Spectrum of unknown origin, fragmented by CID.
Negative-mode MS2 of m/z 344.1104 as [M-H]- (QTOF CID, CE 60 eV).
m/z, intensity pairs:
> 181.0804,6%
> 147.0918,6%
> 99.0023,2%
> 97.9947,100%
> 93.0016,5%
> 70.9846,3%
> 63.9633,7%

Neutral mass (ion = [M-H]-): 344.1104 + 1.0073 = 345.1177 Da.
The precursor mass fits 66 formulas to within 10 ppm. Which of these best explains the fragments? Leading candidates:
C14H23N3O3S2 -1.2 ppm, 100%
C16H24ClNO3S +3.3 ppm, 100%
C15H24NO4PS +3.8 ppm, 100%
C9H18F3N7O2S -5.2 ppm, 100%
Result: C14H23N3O3S2 (-1.2 ppm, RDBE 5). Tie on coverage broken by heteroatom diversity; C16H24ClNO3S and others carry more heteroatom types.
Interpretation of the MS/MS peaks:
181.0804 C9H13N2S-, loss of C5H9NO3S
97.9947 C3H2N2S-, loss of C11H20NO3S
93.0016 C2H5O2S-, loss of C12H17N3OS
63.9633 O2S-, loss of C14H22N3OS
Matched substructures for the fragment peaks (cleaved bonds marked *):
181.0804 *Nc1ncc(C2CCCCC2)s1
97.9947 *Nc1ncc(*)s1
93.0016 *S(=O)(=O)CC
Confirmed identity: 1-(5-cyclohexyl-1,3-thiazol-2-yl)-3-[2-(ethanesulfonyl)ethyl]urea, C14H23N3O3S2, CCS(=O)(=O)CCNC(=O)Nc1ncc(C2CCCCC2)s1
